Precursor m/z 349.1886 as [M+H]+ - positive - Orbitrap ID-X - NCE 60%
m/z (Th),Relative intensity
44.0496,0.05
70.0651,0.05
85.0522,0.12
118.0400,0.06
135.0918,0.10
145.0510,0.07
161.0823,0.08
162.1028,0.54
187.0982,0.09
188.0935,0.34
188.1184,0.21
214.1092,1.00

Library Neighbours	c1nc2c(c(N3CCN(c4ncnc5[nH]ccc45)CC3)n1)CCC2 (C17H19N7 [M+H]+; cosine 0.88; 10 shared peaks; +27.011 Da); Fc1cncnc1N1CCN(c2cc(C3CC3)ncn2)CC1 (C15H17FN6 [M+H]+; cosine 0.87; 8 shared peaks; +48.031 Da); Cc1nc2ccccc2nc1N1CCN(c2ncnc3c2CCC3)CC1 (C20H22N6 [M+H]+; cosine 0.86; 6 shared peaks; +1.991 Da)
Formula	C18H20N8
Precursor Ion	C18H21N8+
Groups	piperazine, imidazole, pyrimidine
Smiles	c1cn(-c2cc(N3CCN(c4cc(C5CC5)ncn4)CC3)ncn2)cn1
